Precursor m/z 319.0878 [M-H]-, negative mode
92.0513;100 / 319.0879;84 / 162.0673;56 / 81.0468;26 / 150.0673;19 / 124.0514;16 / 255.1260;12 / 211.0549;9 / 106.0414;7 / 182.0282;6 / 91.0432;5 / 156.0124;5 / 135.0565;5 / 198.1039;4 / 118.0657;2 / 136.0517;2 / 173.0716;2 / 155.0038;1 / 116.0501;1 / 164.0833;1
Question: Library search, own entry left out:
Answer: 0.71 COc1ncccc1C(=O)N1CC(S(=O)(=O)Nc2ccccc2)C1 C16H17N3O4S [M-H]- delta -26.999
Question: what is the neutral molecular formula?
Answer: C14H16N4O3S
Question: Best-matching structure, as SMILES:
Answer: Cc1cc(C(=O)N2CC(S(=O)(=O)Nc3ccccc3)C2)[nH]n1
Question: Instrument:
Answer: Bruker timsTOF Pro 2
Question: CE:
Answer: stepped 20/40/60 eV
Question: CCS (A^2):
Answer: 175.0
